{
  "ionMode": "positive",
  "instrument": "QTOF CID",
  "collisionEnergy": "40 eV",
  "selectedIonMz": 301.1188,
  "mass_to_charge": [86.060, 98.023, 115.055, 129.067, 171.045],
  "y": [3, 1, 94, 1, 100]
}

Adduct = [M+H]+
Neutral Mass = 300.1110
Precursor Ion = C16H17N2O4+
Fragments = 171.045 C11H7O2+, 115.055 C9H7+
Formula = C16H16N2O4
Rdbe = 10
Groups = amide, alcohol, benzene ring, pyrrolidine, furan
Smiles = NC(=O)C1(O)CCN(C(=O)c2ccc(-c3ccccc3)o2)C1
